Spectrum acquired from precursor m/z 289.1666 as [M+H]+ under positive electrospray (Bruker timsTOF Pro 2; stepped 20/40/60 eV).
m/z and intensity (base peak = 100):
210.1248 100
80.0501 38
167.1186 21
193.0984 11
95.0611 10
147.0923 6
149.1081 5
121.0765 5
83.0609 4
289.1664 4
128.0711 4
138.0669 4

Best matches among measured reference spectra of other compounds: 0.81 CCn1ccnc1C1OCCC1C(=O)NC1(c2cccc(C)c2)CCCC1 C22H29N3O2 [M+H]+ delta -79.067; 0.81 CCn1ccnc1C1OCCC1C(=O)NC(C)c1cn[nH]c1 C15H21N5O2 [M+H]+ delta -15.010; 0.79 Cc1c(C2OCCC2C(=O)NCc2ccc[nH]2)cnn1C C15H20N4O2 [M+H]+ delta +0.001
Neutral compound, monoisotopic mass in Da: 288.1586
Determine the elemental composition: C15H20N4O2
Fragment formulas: 210.1248 C10H16N3O2+, 193.0984 C10H13N2O2+, 167.1186 C9H15N2O+, 149.1081 C9H13N2+, 147.0923 C9H11N2+, 121.0765 C7H9N2+, 95.0611 C5H7N2+, 80.0501 C5H6N+
Equivalents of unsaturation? 8
Proposed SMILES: C(NC(=O)C1CCCOC1c1ccnn1C)c1ccc[nH]1
